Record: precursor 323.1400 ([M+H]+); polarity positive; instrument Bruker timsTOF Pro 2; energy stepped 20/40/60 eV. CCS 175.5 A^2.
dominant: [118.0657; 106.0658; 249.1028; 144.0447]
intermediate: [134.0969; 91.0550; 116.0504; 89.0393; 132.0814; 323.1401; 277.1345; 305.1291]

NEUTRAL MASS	322.1317
FORMULA	C19H18N2O3
PRECURSOR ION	C19H19N2O3+
FRAGMENTS	249.1028 C16H13N2O+, 118.0657 C8H8N+, 106.0658 C7H8N+
DIAGNOSTIC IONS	91.0550 = benzyl/tropylium
SMILES	CC(Cc1ccc(NC(=O)c2cc3ccccc3[nH]2)cc1)C(=O)O
NAME	3-[4-(1H-indole-2-amido)phenyl]-2-methylpropanoic acid
